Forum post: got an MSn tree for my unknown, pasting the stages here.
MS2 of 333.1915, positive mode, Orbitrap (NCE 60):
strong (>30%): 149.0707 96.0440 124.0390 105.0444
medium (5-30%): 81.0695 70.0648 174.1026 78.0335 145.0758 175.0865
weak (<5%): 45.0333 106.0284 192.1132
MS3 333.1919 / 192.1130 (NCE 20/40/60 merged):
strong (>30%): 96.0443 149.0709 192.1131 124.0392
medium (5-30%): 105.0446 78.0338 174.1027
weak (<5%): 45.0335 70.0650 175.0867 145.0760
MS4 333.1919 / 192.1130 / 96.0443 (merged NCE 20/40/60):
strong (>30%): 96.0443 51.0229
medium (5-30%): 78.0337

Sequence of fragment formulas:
C17H25N4O3+, minus C7H11NO2 gives C10H14N3O+, minus C5H8N2 gives C5H6NO+
The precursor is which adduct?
[M+H]+
What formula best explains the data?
C17H24N4O3
Write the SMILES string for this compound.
O=C(NC1CCC(O)CC1)N1CCN(C(=O)c2ccccn2)CC1
